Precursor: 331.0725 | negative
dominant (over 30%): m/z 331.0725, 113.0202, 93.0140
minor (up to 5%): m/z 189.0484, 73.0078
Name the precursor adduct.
[M-H]-
What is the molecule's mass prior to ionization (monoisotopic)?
332.0795
Which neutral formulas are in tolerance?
C12H26ClO2PS2 (-0.8 ppm), C17H14F2N2OS (+0.9 ppm), C9H10F2N8O4 (+1.4 ppm), C11H22ClO7P (+1.8 ppm), C7H15F3N8S2 (-4.6 ppm); 47 CHNOPSFCl formulas within 5 ppm
Which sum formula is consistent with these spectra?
C17H14F2N2OS
Structure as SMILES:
c1ccc(F)c(C(=O)Nc2sc3c(c2C#N)CC(C)CC3)c1F
Which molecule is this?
N-(3-cyano-5-methyl-4,5,6,7-tetrahydro-1-benzothiophen-2-yl)-2,6-difluorobenzamide
Instrument:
Orbitrap ID-X
CE:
NCE 20/45/60 merged
